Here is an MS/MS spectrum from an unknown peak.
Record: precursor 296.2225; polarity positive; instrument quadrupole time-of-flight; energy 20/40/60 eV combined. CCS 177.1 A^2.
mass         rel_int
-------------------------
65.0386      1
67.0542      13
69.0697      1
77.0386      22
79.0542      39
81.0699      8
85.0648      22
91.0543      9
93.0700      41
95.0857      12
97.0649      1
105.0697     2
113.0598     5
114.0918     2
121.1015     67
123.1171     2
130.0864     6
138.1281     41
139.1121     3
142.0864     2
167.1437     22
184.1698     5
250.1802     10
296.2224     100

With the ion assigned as [M+H]+, the free molecule has mass 296.2225 - 1.0073 = 295.2152.
Within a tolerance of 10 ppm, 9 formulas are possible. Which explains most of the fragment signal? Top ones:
C10H29N7OS -0.7 ppm, 10%
C17H29NO3 +1.6 ppm, 100%
C11H30N5O2P +5.1 ppm, 14%
C15H26FN5 -6.8 ppm, 77%
C10H26FN7O2 +6.8 ppm, 12%
The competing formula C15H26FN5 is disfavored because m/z 167.1437, explained by C17H29NO3 as C11H19O+, is not a subformula ion of it.
C17H29NO3 was retained as the molecular formula: +1.6 ppm, RDBE 4, best fragment agreement.
The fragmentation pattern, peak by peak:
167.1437 C11H19O+, loss of C6H11NO2
138.1281 C9H16N+, loss of C8H14O3
121.1015 C9H13+, loss of C8H17NO3
93.0700 C7H9+, loss of C10H21NO3
85.0648 C5H9O+, loss of C12H21NO2
79.0542 C6H7+, loss of C11H23NO3
77.0386 C6H5+, loss of C11H25NO3
The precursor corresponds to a C17H29NO3 species with structure CCOC1CC(NC(=O)C2CCOCC2)C12CCCCC2.
Note: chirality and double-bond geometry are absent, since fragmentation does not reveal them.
